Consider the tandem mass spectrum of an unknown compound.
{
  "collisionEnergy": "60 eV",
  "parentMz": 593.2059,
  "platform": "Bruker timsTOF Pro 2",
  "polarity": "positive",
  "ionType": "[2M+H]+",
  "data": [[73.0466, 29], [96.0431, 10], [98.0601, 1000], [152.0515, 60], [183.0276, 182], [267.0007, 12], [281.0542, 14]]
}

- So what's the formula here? C14H17FN2O2S
- Predicted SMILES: CSCc1cc(C(=O)NC2CC(=O)N(C)C2)ccc1F
- State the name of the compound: 4-fluoro-N-(1-methyl-5-oxopyrrolidin-3-yl)-3-[(methylsulfanyl)methyl]benzamide
